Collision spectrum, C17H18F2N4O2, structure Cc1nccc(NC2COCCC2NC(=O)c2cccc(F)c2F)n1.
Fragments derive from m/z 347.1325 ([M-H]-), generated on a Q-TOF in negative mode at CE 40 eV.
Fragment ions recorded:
- > 30 %: 113.0216 [C6H3F2-]
- 5–30 %: 93.0155 233.1046 [C11H13N4O2-]
- ≤ 5 %: 73.0087 [C6H-] 108.0568 [C5H6N3-] 160.0872 [C9H10N3-]
Collision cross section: 182.8
